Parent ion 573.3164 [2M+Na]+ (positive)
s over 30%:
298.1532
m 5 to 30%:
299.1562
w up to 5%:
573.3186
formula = C15H21N3O2
instrument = Bruker timsTOF Pro 2
collision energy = 20 eV
ccs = 244.3
